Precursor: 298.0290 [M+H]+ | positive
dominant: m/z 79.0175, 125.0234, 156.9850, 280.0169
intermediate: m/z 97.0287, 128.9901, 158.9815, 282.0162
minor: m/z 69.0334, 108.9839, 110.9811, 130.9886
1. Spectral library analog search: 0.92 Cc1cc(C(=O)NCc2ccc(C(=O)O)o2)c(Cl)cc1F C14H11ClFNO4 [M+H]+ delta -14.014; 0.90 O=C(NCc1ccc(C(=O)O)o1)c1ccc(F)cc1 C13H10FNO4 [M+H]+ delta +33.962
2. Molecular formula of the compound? C13H9ClFNO4
3. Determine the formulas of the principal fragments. 280.0169 C13H8ClFNO3+, 156.9850 C7H3ClFO+, 128.9901 C6H3ClF+, 125.0234 C6H5O3+, 108.9839 C6H2Cl+, 97.0287 C5H5O2+, 79.0175 C5H3O+, 69.0334 C4H5O+
4. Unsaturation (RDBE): 9
5. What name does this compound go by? 5-{[(2-chloro-3-fluorophenyl)formamido]methyl}furan-2-carboxylic acid
6. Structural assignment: O=C(O)c1ccc(CNC(=O)c2cccc(F)c2Cl)o1
7. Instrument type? Bruker timsTOF Pro 2
8. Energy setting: stepped 20/40/60 eV
9. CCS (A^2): 161.0
